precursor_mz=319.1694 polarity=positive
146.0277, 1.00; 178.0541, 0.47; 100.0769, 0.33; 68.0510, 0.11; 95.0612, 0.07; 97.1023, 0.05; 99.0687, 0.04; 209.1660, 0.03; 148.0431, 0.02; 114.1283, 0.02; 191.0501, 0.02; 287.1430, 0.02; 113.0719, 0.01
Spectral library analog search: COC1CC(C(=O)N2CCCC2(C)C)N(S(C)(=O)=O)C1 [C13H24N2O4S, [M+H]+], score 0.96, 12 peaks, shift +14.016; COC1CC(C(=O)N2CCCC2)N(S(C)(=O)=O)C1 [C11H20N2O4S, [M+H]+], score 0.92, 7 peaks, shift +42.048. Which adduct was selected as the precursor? [M+H]+. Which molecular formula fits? C14H26N2O4S. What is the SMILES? COC1CC(C(=O)NCC2CCC(C)C2)N(S(C)(=O)=O)C1. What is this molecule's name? (2R,4S)-1-methanesulfonyl-4-methoxy-N-[(3-methylcyclopentyl)methyl]pyrrolidine-2-carboxamide. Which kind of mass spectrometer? Bruker timsTOF Pro 2. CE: 40 eV. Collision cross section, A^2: 176.8.
